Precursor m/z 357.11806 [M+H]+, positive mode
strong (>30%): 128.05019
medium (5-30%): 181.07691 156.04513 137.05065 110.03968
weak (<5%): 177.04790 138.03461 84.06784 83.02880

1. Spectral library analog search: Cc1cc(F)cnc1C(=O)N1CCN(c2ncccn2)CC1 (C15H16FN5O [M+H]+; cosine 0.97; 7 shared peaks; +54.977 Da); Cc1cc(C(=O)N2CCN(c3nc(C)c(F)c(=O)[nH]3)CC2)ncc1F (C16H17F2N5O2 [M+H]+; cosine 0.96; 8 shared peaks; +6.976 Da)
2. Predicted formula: C18H17FN4OS
3. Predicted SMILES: Cc1cc(F)cnc1C(=O)N1CCN(c2nsc3ccccc23)CC1
4. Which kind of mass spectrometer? Orbitrap ID-X
5. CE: NCE 60%
